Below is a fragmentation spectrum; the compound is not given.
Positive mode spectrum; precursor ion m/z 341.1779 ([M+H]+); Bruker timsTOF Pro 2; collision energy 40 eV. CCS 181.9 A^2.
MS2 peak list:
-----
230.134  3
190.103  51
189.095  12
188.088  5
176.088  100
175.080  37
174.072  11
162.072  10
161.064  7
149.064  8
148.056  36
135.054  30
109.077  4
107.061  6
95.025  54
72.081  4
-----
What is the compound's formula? C19H21FN4O. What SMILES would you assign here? CC(C)(CNC(=O)c1ccnn1C1CC1)c1c[nH]c2cc(F)ccc12. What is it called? 1-cyclopropyl-N-[2-(6-fluoro-1H-indol-3-yl)-2-methylpropyl]-1H-pyrazole-5-carboxamide.
